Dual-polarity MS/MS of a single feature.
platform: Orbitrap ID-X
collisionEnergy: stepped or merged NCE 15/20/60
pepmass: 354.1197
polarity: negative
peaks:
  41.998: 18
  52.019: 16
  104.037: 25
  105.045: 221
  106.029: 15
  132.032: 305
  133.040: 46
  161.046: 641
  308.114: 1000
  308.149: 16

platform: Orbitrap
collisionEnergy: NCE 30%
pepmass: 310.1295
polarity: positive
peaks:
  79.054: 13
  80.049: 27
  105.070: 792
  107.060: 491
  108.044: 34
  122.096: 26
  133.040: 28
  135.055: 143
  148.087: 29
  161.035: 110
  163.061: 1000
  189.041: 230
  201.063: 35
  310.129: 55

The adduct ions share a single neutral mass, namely 309.1215 from 354.1197 as [M+HCOO]-, 309.1222 from 310.1295 as [M+H]+.
1. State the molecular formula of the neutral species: C16H15N5O2
2. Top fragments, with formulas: from the [M+HCOO]- precursor, 308.114 C16H14N5O2-; 161.046 C7H5N4O-
3. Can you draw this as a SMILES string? O=c1nn[nH]c2ccc(NC(=O)NCCc3ccccc3)cc12
